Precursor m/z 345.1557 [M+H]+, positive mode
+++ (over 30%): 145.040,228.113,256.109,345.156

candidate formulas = C17H20N4O4 (-0.1 ppm), C10H20N10O2S (-2.1 ppm), C16H24O8 (+3.8 ppm), C10H17FN10O3 (+4.4 ppm), C16H25ClN2O4 (-5.4 ppm); 61 CHNOPSFCl formulas within 10 ppm
formula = C17H20N4O4
fragments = 256.109 C14H14N3O2+, 228.113 C13H14N3O+, 145.040 C8H5N2O+
smiles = COC(=O)CNC(=O)C1(NC(=O)c2ccc3[nH]ncc3c2)CCCC1
name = methyl 2-{[1-(1H-indazole-5-amido)cyclopentyl]formamido}acetate
instrument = Bruker timsTOF Pro 2
collision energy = 20 eV
ccs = 198.2
